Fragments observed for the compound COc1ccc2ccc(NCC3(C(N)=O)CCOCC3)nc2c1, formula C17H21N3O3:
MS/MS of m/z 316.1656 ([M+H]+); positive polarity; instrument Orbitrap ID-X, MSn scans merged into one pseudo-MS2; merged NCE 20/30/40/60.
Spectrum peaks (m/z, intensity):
88.0307|13
103.0542|14
115.0416|18 C8H5N+
143.0366|15 C9H5NO+
158.0600|76 C10H8NO+
176.0706|39
187.0866|100 C11H11N2O+
316.1659|26 C17H22N3O3+
